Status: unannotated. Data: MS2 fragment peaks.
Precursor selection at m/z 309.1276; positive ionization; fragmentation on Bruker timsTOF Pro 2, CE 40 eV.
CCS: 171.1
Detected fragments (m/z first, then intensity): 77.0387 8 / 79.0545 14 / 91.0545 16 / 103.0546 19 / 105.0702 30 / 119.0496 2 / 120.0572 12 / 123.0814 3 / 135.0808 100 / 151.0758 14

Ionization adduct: [M+H]+. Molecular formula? C15H20N2O3S. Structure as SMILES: CCc1nc(C)cn1S(=O)(=O)c1cc(C)c(OC)cc1C.
